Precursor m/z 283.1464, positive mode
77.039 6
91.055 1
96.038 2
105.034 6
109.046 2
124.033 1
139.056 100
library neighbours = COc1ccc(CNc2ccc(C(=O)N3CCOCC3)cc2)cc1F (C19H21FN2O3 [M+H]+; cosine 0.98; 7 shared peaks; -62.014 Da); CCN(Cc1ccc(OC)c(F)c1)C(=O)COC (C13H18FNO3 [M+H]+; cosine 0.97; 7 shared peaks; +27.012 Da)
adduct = [M+H]+
candidate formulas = C12H24FO4P (-1.8 ppm), C14H19FN2O3 (+4.1 ppm), C10H18N8S (+5.7 ppm), C22H18 (-6.1 ppm), C7H22N8S2 (-6.2 ppm); 23 CHNOPSFCl formulas within 10 ppm
formula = C14H19FN2O3
diagnostic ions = 109.046 = fluorobenzyl
smiles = C1(C)OCCN(Cc2ccc(OC)c(F)c2)C1C(N)=O
instrument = Bruker timsTOF Pro 2
collision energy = 40 eV
ccs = 164.3
